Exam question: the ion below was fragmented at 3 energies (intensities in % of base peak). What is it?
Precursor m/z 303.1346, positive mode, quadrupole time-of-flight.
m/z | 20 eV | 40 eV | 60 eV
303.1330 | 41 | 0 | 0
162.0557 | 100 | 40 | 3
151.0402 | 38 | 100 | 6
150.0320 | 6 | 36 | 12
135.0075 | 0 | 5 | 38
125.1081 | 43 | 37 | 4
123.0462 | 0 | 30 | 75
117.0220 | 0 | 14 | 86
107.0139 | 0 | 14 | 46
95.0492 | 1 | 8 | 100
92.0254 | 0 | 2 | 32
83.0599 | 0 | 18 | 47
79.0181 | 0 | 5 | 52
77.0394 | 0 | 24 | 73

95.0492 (C6H7O+) becomes the base peak at high energy, while 162.0557 (C9H8NO2+) holds that role at low energy.
Precursor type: [M+H-NH3]+
Which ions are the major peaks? 162.0557 C9H8NO2+; 151.0402 C8H7O3+; 135.0075 C7H3O3+; 125.1081 C7H13N2+; 123.0462 C7H7O2+; 117.0220 C7H3NO+; 95.0492 C6H7O+; 92.0254 C6H4O+
Elemental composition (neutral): C16H21N3O4
Structural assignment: O=C(N)c1cc(OC)ccc1OCc1nc(CCC(C)C)no1
